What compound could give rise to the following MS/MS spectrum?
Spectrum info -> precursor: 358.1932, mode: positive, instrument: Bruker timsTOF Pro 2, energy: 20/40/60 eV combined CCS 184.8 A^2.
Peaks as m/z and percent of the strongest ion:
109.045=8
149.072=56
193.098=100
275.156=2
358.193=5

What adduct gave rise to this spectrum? [M+H]+
Which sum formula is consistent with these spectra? C20H24FN3O2
Tentative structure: n1(C)nc(C(=O)N(Cc2cccc(F)c2)C2CC2)c2c1C(C)OC(C)C2
